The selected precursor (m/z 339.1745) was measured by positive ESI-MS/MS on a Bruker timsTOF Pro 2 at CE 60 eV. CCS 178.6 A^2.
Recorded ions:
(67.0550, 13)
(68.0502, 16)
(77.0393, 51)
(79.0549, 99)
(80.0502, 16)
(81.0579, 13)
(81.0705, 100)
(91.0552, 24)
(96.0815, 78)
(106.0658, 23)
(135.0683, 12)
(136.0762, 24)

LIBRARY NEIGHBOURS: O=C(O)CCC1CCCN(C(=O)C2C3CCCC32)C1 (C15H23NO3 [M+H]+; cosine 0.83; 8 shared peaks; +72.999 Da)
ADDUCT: [M+H]+
CANDIDATE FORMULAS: C12H21F3N6O2 (-1.7 ppm), C17H26N2O3S (+2.4 ppm), C22H23FO2 (-2.9 ppm), C12H27ClN6OS (+4.9 ppm), C15H25F3N2OS (+9.6 ppm); 43 CHNOPSFCl formulas within 10 ppm
FORMULA: C17H26N2O3S
FRAGMENTS: 96.0815 C6H10N+; 91.0552 C7H7+; 81.0705 C6H9+; 79.0549 C6H7+; 77.0393 C6H5+
DIAGNOSTIC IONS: 91.0552 = benzyl/tropylium, 77.0393 = phenyl
GROUPS: sulfonamide; benzene ring; piperidine; pyrrolidine
SMILES: CC(C)c1ccc(OCCNS(=O)(=O)N2CC3CCC2C3)cc1
